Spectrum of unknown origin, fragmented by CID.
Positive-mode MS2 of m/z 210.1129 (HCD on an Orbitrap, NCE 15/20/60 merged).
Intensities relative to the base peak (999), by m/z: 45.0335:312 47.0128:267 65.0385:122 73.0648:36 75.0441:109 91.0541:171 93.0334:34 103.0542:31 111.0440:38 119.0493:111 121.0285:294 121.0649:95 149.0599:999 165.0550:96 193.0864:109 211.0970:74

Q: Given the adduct [M+H]+, what is the neutral mass? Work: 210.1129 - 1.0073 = 209.1056 Da.
Even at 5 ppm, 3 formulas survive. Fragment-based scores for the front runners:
C11H15NO3 +2.1 ppm, 97%
C9H17F2NS +3.1 ppm, 7%
C8H16FNO4 -3.4 ppm, 25%
Flag: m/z 149.0599 has no C8H16FNO4-derived formula; C11H15NO3 gives C9H9O2+.
Top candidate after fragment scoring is C11H15NO3 at +2.1 ppm with RDBE 5.
Working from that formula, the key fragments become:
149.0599 C9H9O2+, loss of C2H7NO
121.0285 C7H5O2+, loss of C4H11NO
119.0493 C8H7O+, loss of C3H9NO2
91.0541 C7H7+, loss of C4H9NO3
75.0441 C3H7O2+, loss of C8H9NO
65.0385 C5H5+, loss of C6H11NO3
45.0335 C2H5O+, loss of C9H11NO2
Matched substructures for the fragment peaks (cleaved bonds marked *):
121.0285 *Oc1ccccc1C(*)=O
119.0493 *CCOc1ccccc1*
75.0441 *COCCO*
Compound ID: Etosalamide; molecular formula C11H15NO3; SMILES C(C)OCCOc1ccccc1C(N)=O
